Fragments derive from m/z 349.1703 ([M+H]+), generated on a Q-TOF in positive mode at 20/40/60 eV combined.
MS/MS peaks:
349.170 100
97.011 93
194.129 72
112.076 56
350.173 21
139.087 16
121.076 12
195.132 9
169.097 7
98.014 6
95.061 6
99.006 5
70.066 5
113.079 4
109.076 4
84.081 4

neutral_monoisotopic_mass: 348.1620. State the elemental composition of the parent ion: C17H25N4O2S+. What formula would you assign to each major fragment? 194.129 C10H16N3O+, 139.087 C7H11N2O+, 121.076 C7H9N2+, 112.076 C6H10NO+, 97.011 C5H5S+. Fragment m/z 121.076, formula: C7H9N2+. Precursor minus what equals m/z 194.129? C7H9NOS. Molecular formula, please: C17H24N4O2S. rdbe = 8. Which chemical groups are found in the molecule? amide, tertiary amine, morpholine, thiophene, pyrazole. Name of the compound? N-methyl-2-{2-[(4-methyl-1H-pyrazol-1-yl)methyl]morpholin-4-yl}-N-[(thiophen-2-yl)methyl]acetamide. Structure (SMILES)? Cc1cnn(CC2CN(CC(=O)N(C)Cc3cccs3)CCO2)c1.
